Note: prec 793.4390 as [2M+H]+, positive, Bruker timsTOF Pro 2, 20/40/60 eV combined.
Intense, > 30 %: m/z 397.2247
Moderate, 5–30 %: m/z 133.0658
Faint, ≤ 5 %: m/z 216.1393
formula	C22H28N4O3
rdbe	11
smiles	Cc1ccc(C(=O)N2CCCC(n3ncc(N4CCOCC4)cc3=O)C2)c(C)c1
